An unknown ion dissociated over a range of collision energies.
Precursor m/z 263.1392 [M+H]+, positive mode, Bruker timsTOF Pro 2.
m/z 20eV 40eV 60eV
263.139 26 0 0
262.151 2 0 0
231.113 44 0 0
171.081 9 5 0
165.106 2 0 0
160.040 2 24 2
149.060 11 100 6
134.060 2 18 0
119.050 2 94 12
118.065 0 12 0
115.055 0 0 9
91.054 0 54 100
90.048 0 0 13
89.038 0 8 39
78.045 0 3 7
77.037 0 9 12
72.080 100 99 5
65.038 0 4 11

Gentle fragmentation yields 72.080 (C4H10N+) as the main ion, while stronger fragmentation makes 91.054 (C7H7+) the main ion.
Major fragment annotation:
231.113 C13H15N2O2+; 160.040 C9H6NO2+; 149.060 C9H9O2+; 134.060 C8H8NO+; 119.050 C8H7O+; 118.065 C8H8N+; 91.054 C7H7+; 90.048 C7H6+
Chemical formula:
C14H18N2O3
2D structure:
COC(=O)c1cccc(CNC(=O)NC2CC2C)c1
Name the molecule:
methyl 3-({[(2-methylcyclopropyl)carbamoyl]amino}methyl)benzoate
